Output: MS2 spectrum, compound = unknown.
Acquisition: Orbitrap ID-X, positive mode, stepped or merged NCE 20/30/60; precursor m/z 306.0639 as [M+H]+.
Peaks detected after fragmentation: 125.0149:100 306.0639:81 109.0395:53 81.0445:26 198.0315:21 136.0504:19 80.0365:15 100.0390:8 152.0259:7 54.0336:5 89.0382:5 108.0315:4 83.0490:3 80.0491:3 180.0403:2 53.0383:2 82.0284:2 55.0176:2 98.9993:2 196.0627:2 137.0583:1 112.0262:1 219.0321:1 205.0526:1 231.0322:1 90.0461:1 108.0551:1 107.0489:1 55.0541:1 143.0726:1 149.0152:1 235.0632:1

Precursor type [M+H]+; M(neutral) = 306.0639 - 1.0073 = 305.0566 Da.
28 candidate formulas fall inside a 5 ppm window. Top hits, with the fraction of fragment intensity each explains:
C13H12N3O4P +0.3 ppm, 99%
C14H12ClN3O3 -0.3 ppm, 99%
C9H9F2N5O5 -1.8 ppm, 99%
C12H8FN5O4 +1.9 ppm, 99%
Fragment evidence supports C14H12ClN3O3 and C13H12N3O4P equally; accepted formula C14H12ClN3O3 at -0.3 ppm with RDBE 10.
Fragments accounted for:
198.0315 C9H9ClNO2+, loss of C5H4N2O
136.0504 C6H6N3O+, loss of C8H7ClO2
125.0149 C7H6Cl+, loss of C7H7N3O3; chlorobenzyl
109.0395 C5H5N2O+, loss of C9H8ClNO2
100.0390 C4H6NO2+, loss of C10H7ClN2O
81.0445 C4H5N2+, loss of C10H8ClNO3
80.0365 C4H4N2+, loss of C10H9ClNO3
Substructure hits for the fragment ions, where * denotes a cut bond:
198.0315 *N(CC(=O)O)Cc1ccc(Cl)cc1
125.0149 *Cc1ccc(Cl)cc1
109.0395 *C(=O)c1ccnnc1
81.0445 *c1ccnnc1
Correct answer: O=C(O)CN(Cc1ccc(Cl)cc1)C(=O)c1ccnnc1 with formula C14H12ClN3O3
